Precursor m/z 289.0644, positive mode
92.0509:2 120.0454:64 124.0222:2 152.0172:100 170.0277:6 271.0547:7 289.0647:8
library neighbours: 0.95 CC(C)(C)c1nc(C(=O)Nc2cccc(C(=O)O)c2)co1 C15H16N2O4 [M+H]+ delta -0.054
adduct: [M+H]+
neutral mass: 288.0569
formula: C14H12N2O3S
neutral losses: H2O (water) to 271.0547
name: 4-(2-cyclopropyl-1,3-thiazole-4-amido)benzoic acid
smiles: O=C(O)c1ccc(NC(=O)c2csc(C3CC3)n2)cc1
instrument: Bruker timsTOF Pro 2
collision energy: 20 eV
ccs: 170.9
